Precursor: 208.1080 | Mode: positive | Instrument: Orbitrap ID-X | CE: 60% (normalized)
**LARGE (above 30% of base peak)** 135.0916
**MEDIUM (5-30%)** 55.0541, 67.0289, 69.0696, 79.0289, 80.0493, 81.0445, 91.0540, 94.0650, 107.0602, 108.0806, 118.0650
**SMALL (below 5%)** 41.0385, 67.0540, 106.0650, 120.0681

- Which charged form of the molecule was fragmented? [M+H]+
- State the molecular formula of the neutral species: C10H13N3O2
- What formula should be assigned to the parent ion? C10H14N3O2+
- From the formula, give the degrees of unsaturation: 6
- SMILES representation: O=C(O)c1cc(N2CCCCC2)ncn1
